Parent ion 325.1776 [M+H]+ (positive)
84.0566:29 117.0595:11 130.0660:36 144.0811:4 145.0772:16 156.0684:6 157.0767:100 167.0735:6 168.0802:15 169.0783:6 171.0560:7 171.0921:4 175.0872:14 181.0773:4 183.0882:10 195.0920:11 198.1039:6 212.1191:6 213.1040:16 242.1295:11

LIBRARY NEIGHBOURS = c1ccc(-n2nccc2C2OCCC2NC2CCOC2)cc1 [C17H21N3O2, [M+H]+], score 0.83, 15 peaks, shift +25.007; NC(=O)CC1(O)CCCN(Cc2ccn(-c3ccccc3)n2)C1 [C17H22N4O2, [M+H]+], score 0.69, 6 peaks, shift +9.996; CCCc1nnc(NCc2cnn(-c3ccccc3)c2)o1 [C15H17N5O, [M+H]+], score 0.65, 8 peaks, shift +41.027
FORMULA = C17H20N6O
FRAGMENTS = 242.1295 C14H16N3O+; 213.1040 C13H13N2O+; 195.0920 C13H11N2+; 175.0872 C10H11N2O+; 168.0802 C12H10N+; 157.0767 C10H9N2+; 145.0772 C9H9N2+; 84.0566 C3H6N3+
SMILES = Cn1nncc1CNC1CCOC1c1ccnn1-c1ccccc1
INSTRUMENT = Bruker timsTOF Pro 2
COLLISION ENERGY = 40 eV
CCS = 169.3
